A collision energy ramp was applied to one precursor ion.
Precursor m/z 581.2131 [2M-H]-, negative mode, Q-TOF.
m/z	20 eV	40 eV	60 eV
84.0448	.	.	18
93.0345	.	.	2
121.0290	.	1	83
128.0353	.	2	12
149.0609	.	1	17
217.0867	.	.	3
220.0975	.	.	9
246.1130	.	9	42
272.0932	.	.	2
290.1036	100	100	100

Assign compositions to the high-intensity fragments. 290.1036 C15H16NO5-, 246.1130 C14H16NO3-, 149.0609 C9H9O2-, 128.0353 C5H6NO3-, 121.0290 C7H5O2-, 84.0448 C4H6NO-. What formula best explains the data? C15H17NO5. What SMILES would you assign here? O=C(O)C1CC1C(=O)NCCc1ccc2c(c1)OCCO2. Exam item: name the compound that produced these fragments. 2-{[2-(2,3-dihydro-1,4-benzodioxin-6-yl)ethyl]carbamoyl}cyclopropane-1-carboxylic acid.
